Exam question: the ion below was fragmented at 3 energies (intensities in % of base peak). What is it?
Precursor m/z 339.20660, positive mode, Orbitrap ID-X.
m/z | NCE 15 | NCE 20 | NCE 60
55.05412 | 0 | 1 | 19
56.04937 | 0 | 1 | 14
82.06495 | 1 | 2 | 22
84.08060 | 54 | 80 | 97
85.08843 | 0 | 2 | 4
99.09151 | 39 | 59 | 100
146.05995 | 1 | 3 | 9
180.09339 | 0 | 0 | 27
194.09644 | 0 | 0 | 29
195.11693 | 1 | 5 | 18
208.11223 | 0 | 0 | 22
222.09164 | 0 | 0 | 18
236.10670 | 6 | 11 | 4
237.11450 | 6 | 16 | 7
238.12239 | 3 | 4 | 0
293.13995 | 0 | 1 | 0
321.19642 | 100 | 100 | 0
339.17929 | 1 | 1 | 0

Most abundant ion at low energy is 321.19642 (C21H25N2O+); at high energy it is 99.09151 (C5H11N2+).
Which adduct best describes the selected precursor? [M+H]+. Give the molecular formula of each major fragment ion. 321.19642 C21H25N2O+; 237.11450 C16H15NO+; 236.10670 C16H14NO+; 222.09164 C15H12NO+; 208.11223 C15H14N+; 195.11693 C15H15+; 194.09644 C14H12N+; 180.09339 C14H12+. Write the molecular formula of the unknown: C21H26N2O2. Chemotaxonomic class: Diphenylmethanes. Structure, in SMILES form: Cc1cccc(C(O)(C(=O)NN2CCCCC2)c2cccc(C)c2)c1.
